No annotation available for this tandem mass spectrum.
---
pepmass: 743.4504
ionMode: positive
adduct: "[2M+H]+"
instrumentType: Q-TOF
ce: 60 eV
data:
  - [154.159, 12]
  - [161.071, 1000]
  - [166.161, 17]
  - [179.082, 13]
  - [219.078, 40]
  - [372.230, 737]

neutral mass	371.2209
formula	C21H29N3O3
rdbe	9
groups	ester, amide, pyridine, piperidine
smiles	CC1CCN(C(=O)COC(=O)c2ccc(NC3CC3)nc2)C2CCCCC12
